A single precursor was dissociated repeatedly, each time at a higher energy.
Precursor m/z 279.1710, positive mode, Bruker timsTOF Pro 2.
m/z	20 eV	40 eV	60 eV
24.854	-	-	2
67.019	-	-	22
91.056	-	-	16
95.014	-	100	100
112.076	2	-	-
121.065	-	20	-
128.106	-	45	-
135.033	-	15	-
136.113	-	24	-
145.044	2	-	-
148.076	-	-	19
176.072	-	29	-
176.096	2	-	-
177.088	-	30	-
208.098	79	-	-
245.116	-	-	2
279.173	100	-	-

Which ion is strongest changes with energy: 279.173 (C15H23N2O3+) at the low end, 95.014 (C5H3O2+) at the high end.
Adduct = [M+H]+
Fragments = 208.098 C11H14NO3+; 176.072 C10H10NO2+; 148.076 C9H10NO+; 136.113 C9H14N+; 135.033 C7H5NO2+; 128.106 C7H14NO+; 121.065 C8H9O+; 95.014 C5H3O2+
Formula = C15H22N2O3
Smiles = COC1CC(CN2CCCC2)N(C(=O)c2ccco2)C1
Name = (2S,4S)-1-(furan-2-carbonyl)-4-methoxy-2-[(pyrrolidin-1-yl)methyl]pyrrolidine
